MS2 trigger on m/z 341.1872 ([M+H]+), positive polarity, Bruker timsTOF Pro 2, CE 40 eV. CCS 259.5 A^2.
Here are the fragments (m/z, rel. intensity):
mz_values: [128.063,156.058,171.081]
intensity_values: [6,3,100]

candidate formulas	C19H29ClO3 (-1.8 ppm), C20H24N2O3 (+3.6 ppm), C18H26F2N2S (+4.3 ppm); 40 CHNOPSFCl formulas within 10 ppm
formula	C20H24N2O3
precursor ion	C20H25N2O3+
rdbe	10
smiles	COc1ccc2cc(CNC(=O)C3CCCN(C(C)=O)C3)ccc2c1
